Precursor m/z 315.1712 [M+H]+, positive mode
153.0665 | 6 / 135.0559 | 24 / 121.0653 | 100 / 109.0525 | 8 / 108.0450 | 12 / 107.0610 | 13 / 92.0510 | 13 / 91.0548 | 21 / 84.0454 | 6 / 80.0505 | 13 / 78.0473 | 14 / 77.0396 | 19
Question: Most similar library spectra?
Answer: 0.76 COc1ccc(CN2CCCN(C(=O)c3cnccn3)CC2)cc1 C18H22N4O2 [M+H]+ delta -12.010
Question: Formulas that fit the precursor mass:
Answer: C16H27O4P (-2.5 ppm), C18H22N2O3 (+2.8 ppm), C16H24F2N2S (+3.5 ppm), C11H19FN8O2 (+7.7 ppm), C12H27ClN2O5 (+9.8 ppm); 35 CHNOPSFCl formulas within 10 ppm
Question: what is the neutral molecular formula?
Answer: C18H22N2O3
Question: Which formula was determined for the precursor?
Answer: C18H23N2O3+
Question: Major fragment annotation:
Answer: 135.0559 C7H7N2O+, 121.0653 C8H9O+, 107.0610 C6H7N2+, 92.0510 C6H6N+, 91.0548 C7H7+, 80.0505 C5H6N+, 78.0473 C6H6+, 77.0396 C6H5+
Question: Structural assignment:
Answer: COc1ccc(CCC(C)NC(=O)c2cc(C)nc(O)c2)cc1
Question: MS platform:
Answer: Bruker timsTOF Pro 2
Question: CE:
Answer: 60 eV
Question: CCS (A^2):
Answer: 170.9
